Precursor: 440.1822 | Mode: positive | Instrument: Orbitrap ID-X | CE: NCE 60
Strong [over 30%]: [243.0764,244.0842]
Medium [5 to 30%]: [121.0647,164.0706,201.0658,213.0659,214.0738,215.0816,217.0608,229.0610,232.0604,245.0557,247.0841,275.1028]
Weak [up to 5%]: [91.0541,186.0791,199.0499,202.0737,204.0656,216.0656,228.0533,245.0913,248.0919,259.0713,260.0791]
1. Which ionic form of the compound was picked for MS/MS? [M+H]+
2. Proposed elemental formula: C23H25N3O6
3. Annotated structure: c1(=O)ccc(-c2cc(OC)c(OC)c(OC)c2)nn1CC(=O)NCc1cccc(OC)c1
